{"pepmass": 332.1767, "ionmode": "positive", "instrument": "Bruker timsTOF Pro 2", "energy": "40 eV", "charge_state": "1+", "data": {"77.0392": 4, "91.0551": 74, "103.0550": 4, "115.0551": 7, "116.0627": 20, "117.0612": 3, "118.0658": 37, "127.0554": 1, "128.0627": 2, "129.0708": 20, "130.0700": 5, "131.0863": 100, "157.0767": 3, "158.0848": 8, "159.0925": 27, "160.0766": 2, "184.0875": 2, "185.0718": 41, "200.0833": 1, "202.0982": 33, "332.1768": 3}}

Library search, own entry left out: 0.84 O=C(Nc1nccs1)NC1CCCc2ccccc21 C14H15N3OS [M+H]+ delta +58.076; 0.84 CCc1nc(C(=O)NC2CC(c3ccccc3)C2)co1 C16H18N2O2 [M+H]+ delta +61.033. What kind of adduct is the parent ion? [M+H]+. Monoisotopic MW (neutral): 331.1685. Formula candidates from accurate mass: C10H26FN5O4S (+1.4 ppm), C21H21N3O (+2.9 ppm), C12H28Cl2FN5 (-3.5 ppm), C12H24F3N3O4 (-7.5 ppm); 34 CHNOPSFCl formulas within 10 ppm. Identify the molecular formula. C21H21N3O. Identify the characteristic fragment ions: 91.0551 = benzyl/tropylium, 77.0392 = phenyl. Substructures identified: amide, benzene ring, pyrazole. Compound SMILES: c1ccccc1-n1ncc(C(=O)NC(c2ccccc2)C2CC2)c1C. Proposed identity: N-[cyclopropyl(phenyl)methyl]-5-methyl-1-phenyl-1H-pyrazole-4-carboxamide.
